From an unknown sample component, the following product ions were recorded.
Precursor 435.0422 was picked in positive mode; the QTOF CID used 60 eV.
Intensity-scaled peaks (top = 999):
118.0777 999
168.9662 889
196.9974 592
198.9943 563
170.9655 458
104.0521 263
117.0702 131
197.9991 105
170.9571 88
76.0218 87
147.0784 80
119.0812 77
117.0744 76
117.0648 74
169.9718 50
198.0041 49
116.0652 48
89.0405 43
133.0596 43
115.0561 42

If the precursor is [M+H]+, then M = 435.0422 - 1.0073 = 434.0349 Da.
The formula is C16H23BrN2O3S2 (+3.6 ppm, RDBE 6).
Breaking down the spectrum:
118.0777 C9H10+, loss of C7H14BrN2O3S2
117.0702 C9H9+, loss of C7H15BrN2O3S2
104.0521 C4H10NS+, loss of C12H14BrNO3S
89.0405 C4H9S+, loss of C12H15BrN2O3S
76.0218 C2H6NS+, loss of C14H18BrNO3S
Pretty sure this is O=C(NCCS(=O)(=O)N1CCSCC1)C(C)(C)c1cccc(Br)c1 - formula checks out as C16H23BrN2O3S2.
